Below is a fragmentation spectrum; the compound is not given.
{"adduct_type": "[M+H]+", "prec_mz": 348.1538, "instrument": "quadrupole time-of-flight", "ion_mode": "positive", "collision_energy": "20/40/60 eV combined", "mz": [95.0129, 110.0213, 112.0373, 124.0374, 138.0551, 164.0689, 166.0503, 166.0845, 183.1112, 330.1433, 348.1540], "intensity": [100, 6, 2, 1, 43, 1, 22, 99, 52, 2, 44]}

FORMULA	C15H20F3N3O3
SMILES	CC(NC(=O)c1ccoc1)C(=O)NC1CCCN(CC(F)(F)F)C1
